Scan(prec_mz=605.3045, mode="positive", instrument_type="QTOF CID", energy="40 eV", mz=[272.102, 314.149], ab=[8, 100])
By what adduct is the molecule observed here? [2M+Na]+
Based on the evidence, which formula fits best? C15H21N3O3
Contained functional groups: amide; lactam; pyridine
SMILES: CC(C)Oc1cccc(C(=O)NC2CCCCNC2=O)n1
